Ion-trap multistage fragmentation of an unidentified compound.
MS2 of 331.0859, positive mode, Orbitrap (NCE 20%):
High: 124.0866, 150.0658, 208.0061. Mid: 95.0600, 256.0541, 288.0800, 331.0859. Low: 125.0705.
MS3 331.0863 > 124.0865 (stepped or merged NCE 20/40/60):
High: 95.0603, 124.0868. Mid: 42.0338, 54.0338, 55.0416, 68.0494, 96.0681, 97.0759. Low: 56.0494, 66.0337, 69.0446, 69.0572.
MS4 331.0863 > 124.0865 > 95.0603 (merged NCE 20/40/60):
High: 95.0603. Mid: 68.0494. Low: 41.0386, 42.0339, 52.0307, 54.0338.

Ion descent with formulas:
C15H15N4O3S+ -(C9H5NO3S)-> C6H10N3+ -(CH3N)-> C5H7N2+
Ionized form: [M+H]+
MolecularFormula: C15H14N4O3S
Predicted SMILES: N1(C(=O)c2cc3sc(C(=O)OC)cc3[nH]2)Cc2cnn(C)c2C1
